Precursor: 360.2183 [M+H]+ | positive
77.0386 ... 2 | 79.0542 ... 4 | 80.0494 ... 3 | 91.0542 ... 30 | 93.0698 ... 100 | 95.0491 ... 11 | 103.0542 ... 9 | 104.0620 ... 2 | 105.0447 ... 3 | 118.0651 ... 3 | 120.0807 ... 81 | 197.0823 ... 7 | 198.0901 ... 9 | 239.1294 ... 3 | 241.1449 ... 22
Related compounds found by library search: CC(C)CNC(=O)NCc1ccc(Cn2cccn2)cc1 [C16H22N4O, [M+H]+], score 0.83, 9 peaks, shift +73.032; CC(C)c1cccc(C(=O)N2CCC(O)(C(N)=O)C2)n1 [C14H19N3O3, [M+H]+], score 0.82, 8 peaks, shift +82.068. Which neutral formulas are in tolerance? C22H25N5 (+0.1 ppm), C14H26F5N5 (+0.5 ppm), C16H32F3NO2S (+1.2 ppm); 15 CHNOPSFCl formulas within 5 ppm. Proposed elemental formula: C22H25N5. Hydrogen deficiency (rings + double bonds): 13. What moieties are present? primary amine; benzene ring; pyridine; imidazole. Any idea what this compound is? TLR7/8 agonist 1. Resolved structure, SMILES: CCCCc1nc2c(N)nc3ccccc3c2n1Cc1ccc(CN)cc1. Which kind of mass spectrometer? Orbitrap ID-X. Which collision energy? NCE 60%.
